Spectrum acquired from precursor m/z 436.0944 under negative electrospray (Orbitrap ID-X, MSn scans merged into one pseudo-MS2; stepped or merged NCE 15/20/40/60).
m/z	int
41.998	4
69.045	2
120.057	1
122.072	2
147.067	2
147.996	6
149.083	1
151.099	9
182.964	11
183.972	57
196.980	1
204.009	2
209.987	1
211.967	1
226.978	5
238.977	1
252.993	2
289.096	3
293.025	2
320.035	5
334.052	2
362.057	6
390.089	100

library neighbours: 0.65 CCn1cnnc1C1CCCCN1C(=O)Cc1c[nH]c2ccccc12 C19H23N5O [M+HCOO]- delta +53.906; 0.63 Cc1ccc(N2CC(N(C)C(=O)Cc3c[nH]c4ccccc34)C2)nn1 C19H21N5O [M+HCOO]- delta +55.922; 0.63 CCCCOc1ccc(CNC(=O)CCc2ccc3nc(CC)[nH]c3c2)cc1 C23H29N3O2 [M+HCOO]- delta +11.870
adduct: [M+HCOO]-
formula: C18H19Cl2N5O
fragments: 390.089 C18H18Cl2N5O-; 362.057 C16H14Cl2N5O-; 226.978 C9H5Cl2N2O-; 183.972 C8H4Cl2N-; 182.964 C8H3Cl2N-; 151.099 C7H11N4-; 147.996 C8H3ClN-; 41.998 CNO-
groups: amide, benzene ring, indole, piperidine, aryl chloride
smiles: CCn1cnnc1C1CCN(C(=O)c2cc3c(Cl)c(Cl)ccc3[nH]2)CC1
name: 4,5-dichloro-2-[4-(4-ethyl-4H-1,2,4-triazol-3-yl)piperidine-1-carbonyl]-1H-indole
